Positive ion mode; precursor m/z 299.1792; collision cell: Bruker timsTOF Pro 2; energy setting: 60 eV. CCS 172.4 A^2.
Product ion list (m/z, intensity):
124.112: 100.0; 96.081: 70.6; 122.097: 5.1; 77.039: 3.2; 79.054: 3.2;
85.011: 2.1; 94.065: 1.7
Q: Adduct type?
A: [M+H]+
Q: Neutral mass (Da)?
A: 298.1715
Q: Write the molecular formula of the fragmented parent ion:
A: C15H27N2O2S+
Q: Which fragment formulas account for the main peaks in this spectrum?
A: 124.112 C8H14N+, 122.097 C8H12N+, 96.081 C6H10N+, 79.054 C6H7+, 77.039 C6H5+
Q: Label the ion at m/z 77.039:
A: C6H5+
Q: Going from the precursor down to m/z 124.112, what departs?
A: C7H13NO2S
Q: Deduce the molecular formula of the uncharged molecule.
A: C15H26N2O2S
Q: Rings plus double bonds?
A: 4
Q: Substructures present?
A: amide; alcohol; tertiary amine; thioether; piperidine; pyrrolidine
Q: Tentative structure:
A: O=C(NC1(CO)CCSCC1)C1CCCC2CCCN21
